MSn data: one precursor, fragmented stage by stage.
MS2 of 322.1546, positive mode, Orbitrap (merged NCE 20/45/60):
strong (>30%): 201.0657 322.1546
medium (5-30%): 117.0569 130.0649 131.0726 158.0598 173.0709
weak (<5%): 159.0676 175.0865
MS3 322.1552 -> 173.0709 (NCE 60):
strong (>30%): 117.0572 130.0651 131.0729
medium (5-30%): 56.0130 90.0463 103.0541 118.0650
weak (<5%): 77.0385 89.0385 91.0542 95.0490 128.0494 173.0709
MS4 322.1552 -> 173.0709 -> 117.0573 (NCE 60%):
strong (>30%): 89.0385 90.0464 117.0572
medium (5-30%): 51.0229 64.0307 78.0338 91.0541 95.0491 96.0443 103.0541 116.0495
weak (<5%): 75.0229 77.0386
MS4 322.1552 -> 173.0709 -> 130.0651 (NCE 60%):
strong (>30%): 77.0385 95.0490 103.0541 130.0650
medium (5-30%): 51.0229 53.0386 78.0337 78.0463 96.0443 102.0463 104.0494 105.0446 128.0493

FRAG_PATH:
C19H20N3O2+ -(C9H11NO)-> C10H9N2O+ -(C2H2NO)-> C8H7N+
C19H20N3O2+ -(C9H11NO)-> C10H9N2O+ -(CHNO)-> C9H8N+
{"adduct": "[M+H]+", "formula": "C19H19N3O2", "smiles": "O=C(NCCc1ccccc1)NCc1ccc(-c2ccco2)nc1"}
